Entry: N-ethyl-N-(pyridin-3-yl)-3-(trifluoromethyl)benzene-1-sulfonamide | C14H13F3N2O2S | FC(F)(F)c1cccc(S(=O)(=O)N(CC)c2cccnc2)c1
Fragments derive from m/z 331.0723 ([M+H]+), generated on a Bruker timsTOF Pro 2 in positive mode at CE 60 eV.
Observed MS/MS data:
107.061 100
80.050 7
79.041 6
78.034 3
121.076 3
